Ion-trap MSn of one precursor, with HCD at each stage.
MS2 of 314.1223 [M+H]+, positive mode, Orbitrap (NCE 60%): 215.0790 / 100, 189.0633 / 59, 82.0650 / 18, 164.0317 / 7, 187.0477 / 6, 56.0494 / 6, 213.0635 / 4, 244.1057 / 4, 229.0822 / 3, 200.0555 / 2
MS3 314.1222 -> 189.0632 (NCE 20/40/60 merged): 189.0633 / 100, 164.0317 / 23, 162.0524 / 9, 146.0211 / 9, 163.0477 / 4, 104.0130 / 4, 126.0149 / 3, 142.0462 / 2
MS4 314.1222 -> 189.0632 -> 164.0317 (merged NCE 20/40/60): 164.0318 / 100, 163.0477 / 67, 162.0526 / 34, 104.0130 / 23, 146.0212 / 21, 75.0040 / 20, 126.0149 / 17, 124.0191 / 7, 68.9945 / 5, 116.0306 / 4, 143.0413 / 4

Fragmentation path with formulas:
C13H15F3N5O+ -(C5H7N3O)-> C8H8F3N2+
1. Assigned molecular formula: C13H14F3N5O
2. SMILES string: c1cc(N2CCN(Cc3nnco3)CC2)ncc1C(F)(F)F
